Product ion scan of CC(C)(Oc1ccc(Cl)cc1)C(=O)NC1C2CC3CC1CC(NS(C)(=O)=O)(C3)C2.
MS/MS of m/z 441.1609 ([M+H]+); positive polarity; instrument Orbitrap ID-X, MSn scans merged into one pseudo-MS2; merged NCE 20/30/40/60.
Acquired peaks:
m/z|Height
58.0651|0.30
67.0542|0.03
79.0542|0.06
86.0599|0.03
91.0542|0.31
92.0494|0.05
93.0572|0.09
93.0698|0.06
94.0651|0.03
105.0698|0.09
107.0855|0.03
108.0113|0.03
133.1011|0.22
148.1121|0.08
149.1199|0.04
150.1277|0.26
228.1055|0.37
285.1634|1.00
313.1581|0.10
441.1619|0.06
